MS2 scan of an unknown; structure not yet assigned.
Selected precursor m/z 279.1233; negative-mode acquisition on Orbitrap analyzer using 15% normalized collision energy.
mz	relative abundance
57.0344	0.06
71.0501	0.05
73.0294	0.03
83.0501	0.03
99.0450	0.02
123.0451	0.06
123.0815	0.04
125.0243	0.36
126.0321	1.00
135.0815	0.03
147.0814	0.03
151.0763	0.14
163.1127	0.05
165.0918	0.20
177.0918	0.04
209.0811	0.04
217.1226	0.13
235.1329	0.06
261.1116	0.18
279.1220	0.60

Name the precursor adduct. [M-H]-. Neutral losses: CO2 (carbon dioxide) to 235.1329. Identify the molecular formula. C15H20O5. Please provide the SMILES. CC1=C2CC3OC3(C)CCC3OC3(C)CC2(O)OC1=O.
